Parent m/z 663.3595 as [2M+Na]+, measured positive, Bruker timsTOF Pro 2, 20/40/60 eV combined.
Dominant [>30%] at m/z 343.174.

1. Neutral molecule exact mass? 320.1848
2. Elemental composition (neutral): C16H24N4O3
3. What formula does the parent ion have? C32H48N8NaO6+
